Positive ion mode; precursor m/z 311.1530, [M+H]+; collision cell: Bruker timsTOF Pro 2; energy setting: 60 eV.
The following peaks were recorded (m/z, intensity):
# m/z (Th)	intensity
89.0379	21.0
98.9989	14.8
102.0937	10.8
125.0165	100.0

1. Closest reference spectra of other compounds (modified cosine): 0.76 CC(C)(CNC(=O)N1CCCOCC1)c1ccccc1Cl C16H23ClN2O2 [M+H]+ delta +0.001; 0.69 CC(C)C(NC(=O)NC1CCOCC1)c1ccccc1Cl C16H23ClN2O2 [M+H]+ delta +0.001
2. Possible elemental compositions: C12H24FN2O4P (-0.2 ppm), C16H23ClN2O2 (+3.0 ppm), C11H24Cl2N6 (+5.7 ppm), C9H19F5N4O2 (+9.4 ppm); 30 CHNOPSFCl formulas within 10 ppm
3. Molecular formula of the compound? C16H23ClN2O2
4. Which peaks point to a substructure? 125.0165 = chlorobenzyl
5. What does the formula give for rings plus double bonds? 6
6. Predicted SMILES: CCN(CC(=O)O)C1CCN(Cc2ccc(Cl)cc2)CC1
